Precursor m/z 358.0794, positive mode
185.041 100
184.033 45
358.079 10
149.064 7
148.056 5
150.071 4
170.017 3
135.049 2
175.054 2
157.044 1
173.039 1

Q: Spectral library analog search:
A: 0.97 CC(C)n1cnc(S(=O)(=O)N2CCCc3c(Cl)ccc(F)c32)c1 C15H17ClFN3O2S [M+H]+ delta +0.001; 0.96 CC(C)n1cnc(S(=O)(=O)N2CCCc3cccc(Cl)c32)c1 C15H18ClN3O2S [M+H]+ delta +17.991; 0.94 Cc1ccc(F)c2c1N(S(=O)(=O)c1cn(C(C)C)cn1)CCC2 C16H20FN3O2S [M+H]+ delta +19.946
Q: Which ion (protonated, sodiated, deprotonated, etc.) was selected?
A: [M+H]+
Q: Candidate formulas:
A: C11H18F2N3O4PS (-0.7 ppm), C15H17ClFN3O2S (+2.0 ppm), C16H15F3NO3P (-5.7 ppm), C12H21ClNO7P (-6.4 ppm); 115 CHNOPSFCl formulas within 10 ppm
Q: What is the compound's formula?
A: C15H17ClFN3O2S
Q: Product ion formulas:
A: 184.033 C9H8ClFN+; 150.071 C9H9FN+; 148.056 C9H7FN+
Q: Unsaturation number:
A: 8
Q: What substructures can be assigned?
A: aniline nitrogen; sulfonamide; benzene ring; imidazole; aryl fluoride; aryl chloride
Q: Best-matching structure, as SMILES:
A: CC(C)n1cnc(S(=O)(=O)N2CCCc3cc(Cl)cc(F)c32)c1
Q: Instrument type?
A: Bruker timsTOF Pro 2
Q: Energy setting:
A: stepped 20/40/60 eV
Q: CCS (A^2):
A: 180.2
